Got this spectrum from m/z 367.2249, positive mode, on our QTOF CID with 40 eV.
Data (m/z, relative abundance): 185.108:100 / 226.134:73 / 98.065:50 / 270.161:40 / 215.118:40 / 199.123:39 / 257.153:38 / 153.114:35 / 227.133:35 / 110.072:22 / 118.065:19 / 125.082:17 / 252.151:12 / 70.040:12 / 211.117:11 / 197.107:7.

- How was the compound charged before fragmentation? [M+H]+
- Molecular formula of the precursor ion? C20H27N6O+
- Main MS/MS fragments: 270.161 C16H20N3O+; 226.134 C14H16N3+; 185.108 C12H13N2+
- Note: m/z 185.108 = C12H13N2+
- Give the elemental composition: C20H26N6O
- Which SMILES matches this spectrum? CCn1ncnc1CN1CCOCC1c1c(C)nn(-c2ccccc2)c1C
- Which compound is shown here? 3-(3,5-dimethyl-1-phenyl-1H-pyrazol-4-yl)-4-[(1-ethyl-1H-1,2,4-triazol-5-yl)methyl]morpholine
